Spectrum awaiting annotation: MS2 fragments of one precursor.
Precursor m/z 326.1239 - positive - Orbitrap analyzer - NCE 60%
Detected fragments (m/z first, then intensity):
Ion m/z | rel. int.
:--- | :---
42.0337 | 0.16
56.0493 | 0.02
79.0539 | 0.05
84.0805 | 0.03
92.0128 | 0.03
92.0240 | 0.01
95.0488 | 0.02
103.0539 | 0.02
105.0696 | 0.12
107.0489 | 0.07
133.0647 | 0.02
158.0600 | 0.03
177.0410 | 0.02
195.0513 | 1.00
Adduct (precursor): [M+H]+. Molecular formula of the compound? C16H15N5O3. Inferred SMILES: Cn1cnc2c(C(=O)N3CC(Oc4ccccc4)C3)[nH]nc2c1=O. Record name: 6-methyl-3-(3-phenoxyazetidine-1-carbonyl)-1H,6H,7H-pyrazolo[4,3-d]pyrimidin-7-one.
